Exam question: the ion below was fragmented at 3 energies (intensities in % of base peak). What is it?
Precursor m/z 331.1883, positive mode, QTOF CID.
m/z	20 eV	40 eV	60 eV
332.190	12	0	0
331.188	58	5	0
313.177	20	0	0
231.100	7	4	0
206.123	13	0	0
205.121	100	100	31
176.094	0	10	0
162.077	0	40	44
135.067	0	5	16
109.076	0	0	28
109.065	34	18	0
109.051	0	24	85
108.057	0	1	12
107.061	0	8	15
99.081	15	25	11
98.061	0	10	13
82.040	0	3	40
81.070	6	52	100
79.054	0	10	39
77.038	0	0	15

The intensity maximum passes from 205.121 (C9H13N6+) at low energy to 81.070 (C6H9+) at high energy.
Question: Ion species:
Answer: [M+H]+
Question: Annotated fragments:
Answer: 313.177 C16H21N6O+; 205.121 C9H13N6+; 162.077 C7H8N5+; 109.076 C6H9N2+; 109.065 C7H9O+; 107.061 C6H7N2+; 99.081 C6H11O+; 98.061 C5H8NO+
Question: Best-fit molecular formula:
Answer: C16H22N6O2
Question: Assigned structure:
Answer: O=C(N1CCN(c2cncc3ncnn23)CC1)C1(O)CCCCC1
